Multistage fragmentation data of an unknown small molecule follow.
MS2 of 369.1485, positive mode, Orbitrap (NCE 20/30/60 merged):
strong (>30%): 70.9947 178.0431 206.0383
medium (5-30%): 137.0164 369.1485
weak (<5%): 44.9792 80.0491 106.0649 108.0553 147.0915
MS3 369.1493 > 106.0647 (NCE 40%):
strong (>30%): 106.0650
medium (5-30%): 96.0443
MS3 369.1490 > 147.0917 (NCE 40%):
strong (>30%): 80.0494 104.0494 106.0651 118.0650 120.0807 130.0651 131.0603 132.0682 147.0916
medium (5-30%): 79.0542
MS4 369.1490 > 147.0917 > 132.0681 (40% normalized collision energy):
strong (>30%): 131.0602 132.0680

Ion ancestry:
C18H21N6OS+ -(C11H13N5OS)-> C7H8N+
C18H21N6OS+ -(C9H10N4OS)-> C9H11N2+ -(CH3)-> C8H8N2+
- Identify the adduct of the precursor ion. [M+H]+
- What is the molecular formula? C18H20N6OS
- Suggested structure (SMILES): c1nn(C)cc1-c1nc(C)c(C(=O)N2CCNCC2c2cccnc2)s1
